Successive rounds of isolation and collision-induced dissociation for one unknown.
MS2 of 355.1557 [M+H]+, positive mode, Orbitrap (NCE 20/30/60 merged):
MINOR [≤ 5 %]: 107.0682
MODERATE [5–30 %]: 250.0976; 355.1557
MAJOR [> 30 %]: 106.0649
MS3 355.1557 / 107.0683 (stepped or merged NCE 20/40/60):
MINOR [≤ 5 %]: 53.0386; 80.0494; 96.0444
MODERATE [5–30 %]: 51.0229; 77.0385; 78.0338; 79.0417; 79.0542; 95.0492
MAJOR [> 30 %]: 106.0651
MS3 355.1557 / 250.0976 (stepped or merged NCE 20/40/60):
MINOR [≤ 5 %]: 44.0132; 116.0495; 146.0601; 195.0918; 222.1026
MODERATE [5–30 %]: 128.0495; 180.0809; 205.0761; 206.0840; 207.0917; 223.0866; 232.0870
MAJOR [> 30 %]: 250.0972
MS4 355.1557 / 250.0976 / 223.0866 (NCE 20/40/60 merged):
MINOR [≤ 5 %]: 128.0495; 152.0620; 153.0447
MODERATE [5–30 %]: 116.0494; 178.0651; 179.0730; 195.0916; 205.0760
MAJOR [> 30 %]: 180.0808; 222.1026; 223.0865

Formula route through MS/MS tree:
C22H19N4O+, minus C7H7N gives C15H12N3O+, minus CHN gives C14H11N2O+
Elemental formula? C22H18N4O. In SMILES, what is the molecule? O=C(NCCc1ccncc1)c1cc(-c2ccccn2)nc2ccccc12.
